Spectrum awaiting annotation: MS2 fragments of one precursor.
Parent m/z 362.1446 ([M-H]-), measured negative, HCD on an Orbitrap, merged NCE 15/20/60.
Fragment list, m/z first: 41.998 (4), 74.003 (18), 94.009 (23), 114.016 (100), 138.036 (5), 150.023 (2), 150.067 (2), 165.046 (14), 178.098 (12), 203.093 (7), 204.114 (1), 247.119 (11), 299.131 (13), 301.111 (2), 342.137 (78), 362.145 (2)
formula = C17H19F2N5O2
smiles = CCn1nc2c(cc1=O)CN(C(=O)NC(C)c1c(F)cncc1F)CC2
